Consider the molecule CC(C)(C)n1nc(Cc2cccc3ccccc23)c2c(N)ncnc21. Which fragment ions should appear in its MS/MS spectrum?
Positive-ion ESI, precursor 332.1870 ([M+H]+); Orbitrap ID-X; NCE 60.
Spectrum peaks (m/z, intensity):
W (≤ 5 %)	57.0446, 141.0699 [C11H9+], 93.0446, 121.0508
M (5–30 %)	276.1255 [C16H14N5+]
S (> 30 %)	148.0616 [C6H6N5+]
